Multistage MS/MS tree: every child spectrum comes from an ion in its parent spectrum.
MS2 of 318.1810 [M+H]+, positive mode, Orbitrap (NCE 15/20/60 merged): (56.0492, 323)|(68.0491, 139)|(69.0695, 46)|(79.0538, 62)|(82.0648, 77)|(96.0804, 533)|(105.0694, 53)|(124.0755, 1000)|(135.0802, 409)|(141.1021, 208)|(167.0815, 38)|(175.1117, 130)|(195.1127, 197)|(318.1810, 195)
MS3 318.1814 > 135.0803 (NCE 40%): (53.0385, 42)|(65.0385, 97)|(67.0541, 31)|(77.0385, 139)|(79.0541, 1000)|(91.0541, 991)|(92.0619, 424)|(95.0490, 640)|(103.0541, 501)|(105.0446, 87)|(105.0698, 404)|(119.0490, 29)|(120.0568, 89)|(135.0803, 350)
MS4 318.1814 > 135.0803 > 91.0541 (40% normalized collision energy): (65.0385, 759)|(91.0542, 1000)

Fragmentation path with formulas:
C17H24N3O3+ -(C8H13N3O2)-> C9H11O+ -(C2H4O)-> C7H7+
What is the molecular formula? C17H23N3O3. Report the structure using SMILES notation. COc1cc(C)cc(CNC(=O)NC2CC(=O)N(C3CC3)C2)c1.
